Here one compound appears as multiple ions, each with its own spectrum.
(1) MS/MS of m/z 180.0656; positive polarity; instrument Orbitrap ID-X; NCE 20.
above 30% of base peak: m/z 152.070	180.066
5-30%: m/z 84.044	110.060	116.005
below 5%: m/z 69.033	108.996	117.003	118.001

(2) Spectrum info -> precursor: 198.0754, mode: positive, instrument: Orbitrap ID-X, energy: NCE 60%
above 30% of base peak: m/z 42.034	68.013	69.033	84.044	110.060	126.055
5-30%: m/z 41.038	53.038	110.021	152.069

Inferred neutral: 197.0689 from 180.0656 as [M+H-H2O]+, 197.0681 from 198.0754 as [M+H]+
Molecular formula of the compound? C9H11NO4
Annotate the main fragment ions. from the [M+H-H2O]+ precursor, 152.070 C8H10NO2+, 110.060 C6H8NO+, 84.044 C4H6NO+
What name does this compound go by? 2-(4-hydroxy-6-methyl-2-oxopyridin-1(2H)-yl)propanoic acid
Proposed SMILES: Cc1cc(O)cc(=O)n1C(C)C(=O)O
